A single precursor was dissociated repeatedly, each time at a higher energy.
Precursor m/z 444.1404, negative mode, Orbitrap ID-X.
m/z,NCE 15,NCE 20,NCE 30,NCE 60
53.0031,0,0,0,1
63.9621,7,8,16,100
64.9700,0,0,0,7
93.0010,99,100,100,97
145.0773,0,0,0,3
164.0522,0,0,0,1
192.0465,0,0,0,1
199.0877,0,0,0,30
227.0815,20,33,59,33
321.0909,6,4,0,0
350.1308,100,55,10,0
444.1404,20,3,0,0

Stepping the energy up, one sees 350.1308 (C20H17FN3O2-) lose its lead to 63.9621 (O2S-).
1. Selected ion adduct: [M-H]-
2. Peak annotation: 350.1308 C20H17FN3O2-; 227.0815 C13H11N2O2-; 199.0877 C12H11N2O-; 93.0010 C2H5O2S-; 63.9621 O2S-
3. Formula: C22H24FN3O4S
4. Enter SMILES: CCS(=O)(=O)N1CCCc2cc(NC(=O)C3CC(=O)N(c4ccc(F)cc4)C3)ccc21
